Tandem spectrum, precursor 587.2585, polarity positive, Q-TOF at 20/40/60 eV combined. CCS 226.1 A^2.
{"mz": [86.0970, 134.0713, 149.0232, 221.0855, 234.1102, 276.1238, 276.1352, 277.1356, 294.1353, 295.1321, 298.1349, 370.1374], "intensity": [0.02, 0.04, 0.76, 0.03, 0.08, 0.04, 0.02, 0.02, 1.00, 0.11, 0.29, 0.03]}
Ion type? [2M+H]+. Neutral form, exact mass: 293.1263. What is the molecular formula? C15H19NO5. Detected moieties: carboxylic acid, amide, benzene ring. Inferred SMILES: CC(C)CN(CCC(=O)O)C(=O)c1cccc2c1OCO2.
